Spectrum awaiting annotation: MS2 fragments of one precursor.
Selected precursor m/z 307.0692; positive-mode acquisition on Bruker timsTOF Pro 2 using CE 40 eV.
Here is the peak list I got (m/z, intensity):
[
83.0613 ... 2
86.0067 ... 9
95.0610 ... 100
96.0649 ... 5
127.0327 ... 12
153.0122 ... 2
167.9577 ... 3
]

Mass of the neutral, [M+H]+ basis: 307.0692 - 1.0073 = 306.0619 Da
75 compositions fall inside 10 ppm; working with C13H14N4OS2 (+3.3 ppm; RDBE 9).
Subformula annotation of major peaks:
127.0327 C5H7N2S+, loss of C8H8N2OS
95.0610 C5H7N2+, loss of C8H8N2OS2
Conclusion: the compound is CCn1c(SCc2cnn(C)c2)nc2ccsc2c1=O, formula C13H14N4OS2.
